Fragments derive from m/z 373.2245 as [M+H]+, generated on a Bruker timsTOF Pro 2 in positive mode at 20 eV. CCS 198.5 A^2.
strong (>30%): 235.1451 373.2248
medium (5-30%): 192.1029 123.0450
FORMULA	C20H28N4O3
SMILES	Cc1cc(C(=O)NC2CCN(Cc3nc(C4CCCC4)no3)CC2)c(C)o1
NAME	N-{1-[(3-cyclopentyl-1,2,4-oxadiazol-5-yl)methyl]piperidin-4-yl}-2,5-dimethylfuran-3-carboxamide
